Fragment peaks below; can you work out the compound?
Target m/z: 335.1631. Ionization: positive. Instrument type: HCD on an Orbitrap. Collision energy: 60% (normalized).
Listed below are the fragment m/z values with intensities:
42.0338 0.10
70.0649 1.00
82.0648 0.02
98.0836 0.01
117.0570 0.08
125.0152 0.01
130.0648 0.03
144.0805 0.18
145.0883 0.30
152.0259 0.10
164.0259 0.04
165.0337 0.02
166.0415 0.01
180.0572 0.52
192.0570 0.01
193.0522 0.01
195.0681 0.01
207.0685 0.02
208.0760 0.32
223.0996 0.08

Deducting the [M+H]+ adduct from the precursor gives 335.1631 - 1.0073 = 334.1558 Da.
5 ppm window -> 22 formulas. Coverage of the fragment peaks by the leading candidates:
C16H23N4O2P -0.1 ppm, 96%
C17H23ClN4O -0.6 ppm, 99%
C10H20ClFN10 +4.0 ppm, 88%
The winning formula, C17H23ClN4O, shows a -0.6 ppm deviation and RDBE 8.
What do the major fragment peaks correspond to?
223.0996 C12H16ClN2+, loss of C5H8N2O
180.0572 C10H11ClN+, loss of C7H13N3O
152.0259 C8H7ClN+, loss of C9H17N3O
145.0883 C10H11N+, loss of C7H13ClN3O
144.0805 C10H10N+, loss of C7H14ClN3O
70.0649 C4H8N+, loss of C13H16ClN3O
42.0338 C2H4N+, loss of C15H20ClN3O
Fragments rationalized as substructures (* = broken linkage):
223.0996 *CN1CCN(c2cc(Cl)ccc2C)CC1
Identity: 1-(5-chloro-2-methylphenyl)-4-{[3-(propan-2-yl)-1,2,4-oxadiazol-5-yl]methyl}piperazine, C17H23ClN4O, structure N1(c2cc(Cl)ccc2C)CCN(Cc2nc(C(C)C)no2)CC1.
